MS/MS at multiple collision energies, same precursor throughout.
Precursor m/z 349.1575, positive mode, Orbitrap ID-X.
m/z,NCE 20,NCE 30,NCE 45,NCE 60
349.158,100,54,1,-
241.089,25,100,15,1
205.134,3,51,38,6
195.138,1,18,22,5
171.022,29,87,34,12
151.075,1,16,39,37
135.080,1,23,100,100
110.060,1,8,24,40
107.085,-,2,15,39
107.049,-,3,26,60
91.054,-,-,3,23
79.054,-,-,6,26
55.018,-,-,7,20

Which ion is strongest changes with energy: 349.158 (C18H25N2O3S+) at the low end, 135.080 (C9H11O+) at the high end.
What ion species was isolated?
[M+H]+
What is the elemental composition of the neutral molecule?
C18H24N2O3S
Structure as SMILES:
CCCOc1ccc(S(=O)(=O)NCc2ccccn2)cc1C(C)C
